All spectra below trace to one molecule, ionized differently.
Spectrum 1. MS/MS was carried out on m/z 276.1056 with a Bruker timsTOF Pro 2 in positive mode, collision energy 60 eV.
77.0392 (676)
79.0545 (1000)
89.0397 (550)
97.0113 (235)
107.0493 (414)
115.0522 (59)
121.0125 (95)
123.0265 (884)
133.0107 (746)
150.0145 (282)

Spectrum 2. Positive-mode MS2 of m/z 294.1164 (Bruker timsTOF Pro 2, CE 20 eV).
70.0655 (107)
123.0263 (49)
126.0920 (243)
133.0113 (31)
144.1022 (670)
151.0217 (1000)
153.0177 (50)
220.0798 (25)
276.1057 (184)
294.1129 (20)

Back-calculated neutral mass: 293.1089 from 276.1056 as [M+H-H2O]+, 293.1091 from 294.1164 as [M+H]+.
1. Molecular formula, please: C15H19NO3S
2. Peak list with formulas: from the [M+H-H2O]+ precursor, 133.0107 C8H5S+; 123.0265 C7H7S+; 107.0493 C7H7O+; 79.0545 C6H7+; 77.0392 C6H5+
3. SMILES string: CC(CN(C(=O)C1CC1c1ccsc1)C1CC1)C(=O)O
